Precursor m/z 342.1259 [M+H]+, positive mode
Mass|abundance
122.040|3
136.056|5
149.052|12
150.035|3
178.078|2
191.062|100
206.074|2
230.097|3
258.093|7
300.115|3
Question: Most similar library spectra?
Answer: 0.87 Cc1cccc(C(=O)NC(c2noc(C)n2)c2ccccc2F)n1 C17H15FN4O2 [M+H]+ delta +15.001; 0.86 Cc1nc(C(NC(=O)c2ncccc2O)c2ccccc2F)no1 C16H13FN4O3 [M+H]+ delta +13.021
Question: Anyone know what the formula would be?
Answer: C18H16FN3O3
Question: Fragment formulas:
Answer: 300.115 C16H15FN3O2+; 258.093 C15H13FNO2+; 191.062 C10H8FN2O+; 149.052 C8H6FN2+; 136.056 C8H7FN+
Question: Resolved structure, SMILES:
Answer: Cc1nc(C(NC(=O)COc2ccccc2)c2ccccc2F)no1
Question: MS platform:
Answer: Bruker timsTOF Pro 2
Question: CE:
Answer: 20 eV
Question: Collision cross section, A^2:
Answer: 177.9
